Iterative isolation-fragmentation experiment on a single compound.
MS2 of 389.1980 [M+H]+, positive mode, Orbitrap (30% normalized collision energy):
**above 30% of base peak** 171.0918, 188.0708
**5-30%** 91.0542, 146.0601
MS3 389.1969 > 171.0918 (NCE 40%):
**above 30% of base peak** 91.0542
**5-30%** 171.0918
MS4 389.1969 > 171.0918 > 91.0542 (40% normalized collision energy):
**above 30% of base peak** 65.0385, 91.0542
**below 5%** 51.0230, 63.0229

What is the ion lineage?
C23H25N4O2+ -(C12H14N2O2)-> C11H11N2+ -(C4H4N2)-> C7H7+
Which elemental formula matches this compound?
C23H24N4O2
What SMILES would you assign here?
CC(=O)N1CCc2cc(C(=O)N(C)Cc3nccn3Cc3ccccc3)ccc21
